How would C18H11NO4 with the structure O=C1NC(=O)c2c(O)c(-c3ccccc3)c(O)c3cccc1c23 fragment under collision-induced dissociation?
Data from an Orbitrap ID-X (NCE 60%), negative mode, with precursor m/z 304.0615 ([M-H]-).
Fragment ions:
260.0706[100] [C17H10NO2-] | 304.0606[94] [C18H10NO4-] | 214.0653[54] [C16H8N-] | 216.0809[44] [C16H10N-] | 242.0602[36] [C17H8NO-] | 41.9980[19] [CNO-] | 258.0551[15] [C17H8NO2-] | 117.0340[11] | 286.0502[8] [C18H8NO3-] | 230.0603[5] [C16H8NO-] | 221.0598[3] | 233.0600[2] [C16H9O2-]
